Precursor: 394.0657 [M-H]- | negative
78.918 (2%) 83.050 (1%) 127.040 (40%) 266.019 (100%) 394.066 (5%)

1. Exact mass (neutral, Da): 395.0732
2. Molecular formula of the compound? C18H22BrNO4
3. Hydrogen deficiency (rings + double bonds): 8
4. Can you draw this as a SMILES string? CC(C)(CC(=O)N1CC2(CCOCC2)c2ccc(Br)cc21)C(=O)O
5. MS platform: Bruker timsTOF Pro 2
6. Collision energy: 20 eV
7. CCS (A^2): 182.4
